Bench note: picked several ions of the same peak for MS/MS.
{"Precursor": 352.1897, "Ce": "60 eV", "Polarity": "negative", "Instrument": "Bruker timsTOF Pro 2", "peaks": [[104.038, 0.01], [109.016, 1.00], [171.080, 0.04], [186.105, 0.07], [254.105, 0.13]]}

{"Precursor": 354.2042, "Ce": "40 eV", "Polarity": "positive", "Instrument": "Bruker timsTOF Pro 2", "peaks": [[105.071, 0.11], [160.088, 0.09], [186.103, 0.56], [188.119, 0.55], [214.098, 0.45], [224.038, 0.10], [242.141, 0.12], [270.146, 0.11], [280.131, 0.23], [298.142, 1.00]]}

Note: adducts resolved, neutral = 353.1970 from 352.1897 as [M-H]-; 353.1969 from 354.2042 as [M+H]+.
- Composition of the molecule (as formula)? C18H23N7O
- What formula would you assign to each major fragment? from the [M-H]- precursor, 186.105 C11H12N3-; 109.016 C3HN4O-
- Report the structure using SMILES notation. Cc1nn(C)c2nc(C3CC3)cc(C(=O)Nc3ncnn3C(C)(C)C)c12
